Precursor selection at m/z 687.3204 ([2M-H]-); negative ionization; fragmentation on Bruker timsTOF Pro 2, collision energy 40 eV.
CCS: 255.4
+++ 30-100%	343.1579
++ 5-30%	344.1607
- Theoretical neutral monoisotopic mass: 344.1649
- Determine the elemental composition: C18H21FN4O2
